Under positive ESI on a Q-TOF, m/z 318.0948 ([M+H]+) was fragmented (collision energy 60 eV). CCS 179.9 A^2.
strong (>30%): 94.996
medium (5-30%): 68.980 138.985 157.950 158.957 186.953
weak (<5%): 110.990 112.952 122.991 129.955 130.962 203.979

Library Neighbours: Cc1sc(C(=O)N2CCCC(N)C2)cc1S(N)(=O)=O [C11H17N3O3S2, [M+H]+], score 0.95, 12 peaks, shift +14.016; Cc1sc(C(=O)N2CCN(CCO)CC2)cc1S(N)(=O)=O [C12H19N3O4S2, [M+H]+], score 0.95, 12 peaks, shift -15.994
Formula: C12H19N3O3S2
Fragments: 186.953 C6H3O3S2+; 158.957 C5H3O2S2+; 130.962 C4H3OS2+; 122.991 C6H3OS+; 94.996 C5H3S+
Groups: amide, secondary amine, sulfonamide, piperazine, thiophene
Smiles: Cc1sc(C(=O)N2CC(C)NC(C)C2)cc1S(N)(=O)=O
